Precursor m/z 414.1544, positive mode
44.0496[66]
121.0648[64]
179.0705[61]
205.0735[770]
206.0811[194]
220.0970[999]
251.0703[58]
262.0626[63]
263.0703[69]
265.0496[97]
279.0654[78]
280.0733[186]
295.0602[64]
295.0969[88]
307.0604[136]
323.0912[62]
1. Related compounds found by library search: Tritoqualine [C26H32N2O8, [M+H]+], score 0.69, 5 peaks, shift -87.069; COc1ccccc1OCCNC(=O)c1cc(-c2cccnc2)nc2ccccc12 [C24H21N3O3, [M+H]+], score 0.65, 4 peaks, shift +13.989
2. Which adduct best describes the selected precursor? [M+H]+
3. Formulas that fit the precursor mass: C16H30ClFN3O2PS (+0.6 ppm), C22H23NO7 (-0.8 ppm), C15H20FN7O6 (+2.9 ppm), C12H25Cl2F4N7 (-3.2 ppm); 76 CHNOPSFCl formulas within 5 ppm
4. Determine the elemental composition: C22H23NO7
5. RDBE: 12
6. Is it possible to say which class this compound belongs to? Phthalide isoquinolines
7. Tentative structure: N1(C)CCc2cc3c(c(OC)c2C1C1OC(=O)c2c1ccc(OC)c2OC)OCO3
8. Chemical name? Gnoscopine
9. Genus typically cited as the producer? Papaver
10. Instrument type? Orbitrap ID-X
11. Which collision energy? NCE 60%
